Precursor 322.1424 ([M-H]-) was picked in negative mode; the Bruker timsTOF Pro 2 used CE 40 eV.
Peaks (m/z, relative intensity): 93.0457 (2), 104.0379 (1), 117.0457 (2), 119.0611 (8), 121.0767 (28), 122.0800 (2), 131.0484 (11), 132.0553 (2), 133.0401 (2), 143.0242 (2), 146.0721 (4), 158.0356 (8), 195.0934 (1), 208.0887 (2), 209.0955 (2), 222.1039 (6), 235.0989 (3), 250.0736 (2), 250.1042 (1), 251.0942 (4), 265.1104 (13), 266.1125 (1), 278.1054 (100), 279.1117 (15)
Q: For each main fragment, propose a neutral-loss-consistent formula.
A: 222.1039 C14H12N3-; 121.0767 C7H9N2-; 119.0611 C7H7N2-
Q: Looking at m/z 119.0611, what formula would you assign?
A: C7H7N2-
Q: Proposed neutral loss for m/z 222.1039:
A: C2H4N4O
Q: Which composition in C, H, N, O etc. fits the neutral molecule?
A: C16H17N7O
Q: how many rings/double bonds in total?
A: 12
Q: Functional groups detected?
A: amide, benzene ring, pyrazole
Q: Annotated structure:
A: C1CCCc2c1n[nH]c2C(=O)Nc1cccc(-c2nnnn2C)c1
